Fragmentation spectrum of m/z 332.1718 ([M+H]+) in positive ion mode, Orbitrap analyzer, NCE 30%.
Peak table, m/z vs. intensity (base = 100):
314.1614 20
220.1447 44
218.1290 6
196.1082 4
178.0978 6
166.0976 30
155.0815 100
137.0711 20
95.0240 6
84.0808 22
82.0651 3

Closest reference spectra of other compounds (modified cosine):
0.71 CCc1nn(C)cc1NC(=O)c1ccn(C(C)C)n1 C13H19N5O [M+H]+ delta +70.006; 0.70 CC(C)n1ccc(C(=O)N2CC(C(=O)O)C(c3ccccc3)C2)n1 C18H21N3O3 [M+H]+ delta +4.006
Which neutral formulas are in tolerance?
C15H29Cl2F2N (0.0 ppm), C16H21N5O3 (+0.3 ppm), C11H24F3N5OS (-2.5 ppm), C15H25NO7 (+4.3 ppm); 19 CHNOPSFCl formulas within 5 ppm
Suggest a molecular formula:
C16H21N5O3
Note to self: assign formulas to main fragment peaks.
314.1614 C16H20N5O2+; 220.1447 C12H18N3O+; 166.0976 C8H12N3O+; 155.0815 C7H11N2O2+; 84.0808 C5H10N+
Best-matching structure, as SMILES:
CCCc1cc(C(=O)N2CCC(n3cc(C(=O)O)cn3)CC2)n[nH]1
